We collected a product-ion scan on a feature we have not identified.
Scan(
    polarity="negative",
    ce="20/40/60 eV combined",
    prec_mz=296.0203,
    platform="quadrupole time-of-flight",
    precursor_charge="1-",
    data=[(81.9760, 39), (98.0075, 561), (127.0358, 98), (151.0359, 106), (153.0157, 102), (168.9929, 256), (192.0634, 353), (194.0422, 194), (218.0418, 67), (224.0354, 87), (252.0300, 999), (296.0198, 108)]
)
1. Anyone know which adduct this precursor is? [M-H]-
2. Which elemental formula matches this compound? C13H9F2NO3S
3. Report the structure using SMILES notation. O=C(Cc1ccc(F)c(F)c1)Nc1cc(C(=O)O)cs1
